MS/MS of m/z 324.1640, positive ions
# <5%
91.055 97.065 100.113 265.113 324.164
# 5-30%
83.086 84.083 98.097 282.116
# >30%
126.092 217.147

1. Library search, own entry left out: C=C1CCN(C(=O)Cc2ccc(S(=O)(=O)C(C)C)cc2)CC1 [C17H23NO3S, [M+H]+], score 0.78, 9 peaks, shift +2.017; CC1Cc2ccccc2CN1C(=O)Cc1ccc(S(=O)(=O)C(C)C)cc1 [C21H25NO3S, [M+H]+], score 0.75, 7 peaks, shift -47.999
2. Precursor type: [M+H]+
3. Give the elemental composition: C17H25NO3S
4. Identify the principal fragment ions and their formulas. 282.116 C14H20NO3S+, 217.147 C14H19NO+, 126.092 C7H12NO+, 84.083 C5H10N+, 83.086 C6H11+
5. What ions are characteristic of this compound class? 91.055 = benzyl/tropylium
6. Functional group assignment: amide, sulfone, benzene ring, pyrrolidine
7. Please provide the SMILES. CC(C)S(=O)(=O)c1ccc(CC(=O)N2CCC(C)(C)C2)cc1
8. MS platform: Bruker timsTOF Pro 2
9. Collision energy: 40 eV
10. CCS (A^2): 185.4
